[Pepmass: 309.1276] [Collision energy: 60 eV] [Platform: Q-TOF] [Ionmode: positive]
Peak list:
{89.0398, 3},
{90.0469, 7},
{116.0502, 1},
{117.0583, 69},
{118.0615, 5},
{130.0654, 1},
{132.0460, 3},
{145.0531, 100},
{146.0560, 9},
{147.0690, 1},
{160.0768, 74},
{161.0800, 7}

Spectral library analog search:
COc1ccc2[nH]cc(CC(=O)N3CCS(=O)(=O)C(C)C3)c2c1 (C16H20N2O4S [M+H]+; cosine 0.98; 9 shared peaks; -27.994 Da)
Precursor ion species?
[M+H]+
Which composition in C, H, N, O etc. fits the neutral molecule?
C15H20N2O3S
Interpreted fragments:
160.0768 C10H10NO+; 145.0531 C9H7NO+; 117.0583 C8H7N+
Functional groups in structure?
amide, methoxy, benzene ring, indole
Structure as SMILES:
COc1ccc2[nH]cc(CC(=O)NC(C)CS(C)=O)c2c1
